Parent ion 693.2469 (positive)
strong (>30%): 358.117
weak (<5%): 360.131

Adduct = [2M+Na]+
Formula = C16H18FN3O4
Instrument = Bruker timsTOF Pro 2
Collision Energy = 60 eV
Ccs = 247.5
